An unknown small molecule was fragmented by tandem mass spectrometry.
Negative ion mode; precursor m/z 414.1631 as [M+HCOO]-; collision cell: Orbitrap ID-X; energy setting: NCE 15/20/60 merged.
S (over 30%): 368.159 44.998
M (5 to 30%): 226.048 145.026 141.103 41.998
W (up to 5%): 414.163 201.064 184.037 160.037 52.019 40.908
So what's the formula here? C18H22F3N3O2
Molecular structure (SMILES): O=C(CCC1CCNC1)NC1CC(=O)N(c2cccc(C(F)(F)F)c2)C1
